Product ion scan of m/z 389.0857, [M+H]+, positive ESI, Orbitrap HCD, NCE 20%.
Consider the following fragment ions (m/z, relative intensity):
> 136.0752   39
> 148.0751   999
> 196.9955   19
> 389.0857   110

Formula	C19H21BrN2O2
Fragments	148.0751 C9H10NO+; 136.0752 C8H10NO+
Groups	amide, benzene ring, pyridine, aryl bromide
Smiles	CC(C)(C(=O)NCc1cc2c([nH]c1=O)CCC2)c1ccccc1Br
